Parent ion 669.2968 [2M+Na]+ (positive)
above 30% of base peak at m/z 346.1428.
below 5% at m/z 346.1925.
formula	C17H22FNO4
instrument	Bruker timsTOF Pro 2
collision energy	60 eV
ccs	238.6
